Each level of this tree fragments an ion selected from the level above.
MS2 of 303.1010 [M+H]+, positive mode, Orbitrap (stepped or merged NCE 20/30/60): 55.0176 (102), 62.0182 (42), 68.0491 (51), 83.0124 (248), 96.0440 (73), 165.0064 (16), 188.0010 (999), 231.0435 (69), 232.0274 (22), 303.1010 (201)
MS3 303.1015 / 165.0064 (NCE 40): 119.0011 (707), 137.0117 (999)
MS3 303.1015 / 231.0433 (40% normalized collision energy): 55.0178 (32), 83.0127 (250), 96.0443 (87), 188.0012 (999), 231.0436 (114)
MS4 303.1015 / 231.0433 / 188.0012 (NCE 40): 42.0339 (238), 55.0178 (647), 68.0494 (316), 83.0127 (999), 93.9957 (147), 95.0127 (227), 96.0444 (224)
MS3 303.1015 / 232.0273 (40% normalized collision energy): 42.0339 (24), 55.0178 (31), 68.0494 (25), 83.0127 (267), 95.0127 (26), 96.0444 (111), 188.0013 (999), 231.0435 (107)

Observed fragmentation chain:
C12H19N2O5S+, minus C4H8O gives C8H11N2O4S+, minus C2H5N gives C6H6NO4S+
C12H19N2O5S+, minus C4H9N gives C8H10NO5S+
Formula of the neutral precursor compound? C12H18N2O5S. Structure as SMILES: CCC1COCCN1C(=O)c1coc(S(=O)(=O)NC)c1.
